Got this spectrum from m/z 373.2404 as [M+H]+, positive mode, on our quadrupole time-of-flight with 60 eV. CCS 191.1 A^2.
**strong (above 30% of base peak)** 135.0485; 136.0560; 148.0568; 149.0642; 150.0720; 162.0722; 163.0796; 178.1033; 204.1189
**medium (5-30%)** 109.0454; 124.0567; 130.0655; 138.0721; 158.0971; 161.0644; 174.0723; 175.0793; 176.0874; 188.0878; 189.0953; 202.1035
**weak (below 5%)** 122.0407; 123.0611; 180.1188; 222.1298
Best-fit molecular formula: C21H29FN4O. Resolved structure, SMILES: CC(Nc1nccc(C(C)(C)C)n1)c1cc(F)ccc1N1CCC(O)CC1.
